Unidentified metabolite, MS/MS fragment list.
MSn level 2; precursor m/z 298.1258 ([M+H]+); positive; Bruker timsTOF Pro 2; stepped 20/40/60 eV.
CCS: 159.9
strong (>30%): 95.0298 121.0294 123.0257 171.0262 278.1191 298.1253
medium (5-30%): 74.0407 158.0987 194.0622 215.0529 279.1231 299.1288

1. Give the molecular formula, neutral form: C15H17F2NO3
2. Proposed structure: O=C(c1ccccc1OC(F)F)N1CCOC2(CCC2)C1
3. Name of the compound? 8-[2-(difluoromethoxy)benzoyl]-5-oxa-8-azaspiro[3.5]nonane
